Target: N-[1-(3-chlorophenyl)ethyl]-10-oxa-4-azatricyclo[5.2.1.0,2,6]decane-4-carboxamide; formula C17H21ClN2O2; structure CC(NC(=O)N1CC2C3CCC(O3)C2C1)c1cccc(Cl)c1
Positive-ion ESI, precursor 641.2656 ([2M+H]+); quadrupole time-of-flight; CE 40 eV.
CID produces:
weak (<5%) | 95.083 184.121
strong (>30%) | 140.107 166.087 183.113
CCS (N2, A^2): 244.3
